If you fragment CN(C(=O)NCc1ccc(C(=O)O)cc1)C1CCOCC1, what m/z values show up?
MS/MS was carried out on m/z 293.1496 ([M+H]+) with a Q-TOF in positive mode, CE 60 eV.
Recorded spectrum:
m/z 135.044, Int. 18
m/z 107.049, Int. 100
m/z 79.055, Int. 4
m/z 77.039, Int. 22
m/z 67.055, Int. 7
m/z 65.039, Int. 2
